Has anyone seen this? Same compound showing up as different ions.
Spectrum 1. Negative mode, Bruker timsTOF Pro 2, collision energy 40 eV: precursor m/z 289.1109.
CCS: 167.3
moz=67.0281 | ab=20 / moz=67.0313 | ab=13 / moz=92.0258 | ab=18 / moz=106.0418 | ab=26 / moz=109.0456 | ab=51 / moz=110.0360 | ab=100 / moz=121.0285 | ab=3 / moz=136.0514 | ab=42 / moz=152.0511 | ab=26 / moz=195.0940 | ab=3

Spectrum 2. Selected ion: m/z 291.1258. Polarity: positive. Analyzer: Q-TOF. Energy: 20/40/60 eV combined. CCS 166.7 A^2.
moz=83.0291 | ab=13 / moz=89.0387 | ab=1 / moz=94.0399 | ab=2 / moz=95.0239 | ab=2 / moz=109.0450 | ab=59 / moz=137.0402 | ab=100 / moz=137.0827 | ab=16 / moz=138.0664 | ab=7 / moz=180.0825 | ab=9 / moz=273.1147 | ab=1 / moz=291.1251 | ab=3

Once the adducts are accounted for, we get 290.1182 from 289.1109 as [M-H]-; 290.1185 from 291.1258 as [M+H]+.
FORMULA	C14H15FN4O2
FRAGMENTS	from the [M-H]- precursor, 136.0514 C6H6N3O-, 110.0360 C4H4N3O-, 109.0456 C7H6F-, 92.0258 C4H2N3-
SMILES	Cc1cc(F)ccc1C(=O)NCCNC(=O)c1ccn[nH]1
